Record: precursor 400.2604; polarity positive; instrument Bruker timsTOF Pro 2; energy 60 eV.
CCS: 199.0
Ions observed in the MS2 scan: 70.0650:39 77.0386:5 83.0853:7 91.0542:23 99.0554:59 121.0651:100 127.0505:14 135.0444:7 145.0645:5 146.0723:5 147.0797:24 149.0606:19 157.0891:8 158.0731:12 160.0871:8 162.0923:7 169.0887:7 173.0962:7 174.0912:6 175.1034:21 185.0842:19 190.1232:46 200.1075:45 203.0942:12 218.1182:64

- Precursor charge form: [M+H]+
- Fragment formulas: 218.1182 C13H16NO2+; 200.1075 C13H14NO+; 190.1232 C12H16NO+; 147.0797 C10H11O+; 121.0651 C8H9O+; 99.0554 C4H7N2O+; 91.0542 C7H7+; 70.0650 C4H8N+
- Which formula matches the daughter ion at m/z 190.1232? C12H16NO+
- Telltale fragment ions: 91.0542 = benzyl/tropylium; 70.0650 = pyrrolinium (proline/pyrrolidine immonium)
- Assigned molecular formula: C23H33N3O3
- From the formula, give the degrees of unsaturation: 9
- Detected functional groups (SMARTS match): lactam; methoxy; urea; benzene ring; pyrrolidine
- Any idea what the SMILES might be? COc1cccc(CC2CCCN2C(=O)NC2CCN(C3CCCCC3)C2=O)c1
- Compound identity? N-(1-cyclohexyl-2-oxopyrrolidin-3-yl)-2-[(3-methoxyphenyl)methyl]pyrrolidine-1-carboxamide
